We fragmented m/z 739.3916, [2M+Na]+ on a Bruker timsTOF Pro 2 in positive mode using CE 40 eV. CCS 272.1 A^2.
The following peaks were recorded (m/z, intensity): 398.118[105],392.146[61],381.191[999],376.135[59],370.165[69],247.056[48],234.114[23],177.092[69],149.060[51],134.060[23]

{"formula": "C19H26N4O3", "fragments": "381.191 C19H26N4NaO3+", "smiles": "CC(C)c1noc(C(NC(=O)c2cccn2C2CC2)C2CCOCC2)n1"}
